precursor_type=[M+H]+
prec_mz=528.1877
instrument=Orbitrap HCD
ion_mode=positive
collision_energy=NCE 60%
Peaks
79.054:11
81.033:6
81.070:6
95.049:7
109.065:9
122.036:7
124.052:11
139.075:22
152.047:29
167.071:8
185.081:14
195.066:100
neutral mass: 527.1791
precursor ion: C27H30NO10+
fragments: 195.066 C10H11O4+, 185.081 C9H13O4+, 152.047 C8H8O3+, 139.075 C8H11O2+, 124.052 C7H8O2+
formula: C27H29NO10
rdbe: 14
class: Benzoic acids and derivatives
groups: ester; methoxy; benzene ring; pyridine
name: Pirozadil
smiles: COc1cc(C(=O)OCc2cccc(COC(=O)c3cc(OC)c(OC)c(OC)c3)n2)cc(OC)c1OC
